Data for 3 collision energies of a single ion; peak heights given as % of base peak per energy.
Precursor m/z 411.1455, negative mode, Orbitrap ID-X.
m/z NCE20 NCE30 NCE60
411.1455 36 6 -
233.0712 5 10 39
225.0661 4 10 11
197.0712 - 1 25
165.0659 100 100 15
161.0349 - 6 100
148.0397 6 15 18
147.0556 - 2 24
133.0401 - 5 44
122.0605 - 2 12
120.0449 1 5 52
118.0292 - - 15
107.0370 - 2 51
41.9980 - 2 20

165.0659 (C8H9N2O2-) is most intense at low collision energy but is overtaken by 161.0349 (C8H5N2O2-) at high collision energy.
Question: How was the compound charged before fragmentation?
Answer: [M-H]-
Question: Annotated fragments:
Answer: 225.0661 C13H9N2O2-; 197.0712 C12H9N2O-; 165.0659 C8H9N2O2-; 161.0349 C8H5N2O2-; 148.0397 C8H6NO2-; 147.0556 C8H7N2O-; 133.0401 C7H5N2O-; 122.0605 C7H8NO-
Question: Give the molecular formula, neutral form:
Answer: C24H20N4O3
Question: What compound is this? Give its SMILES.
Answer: c1ccc2[nH]cc(CCNC(=O)CN3C(=O)c4cccnc4Oc4ccccc43)c2c1
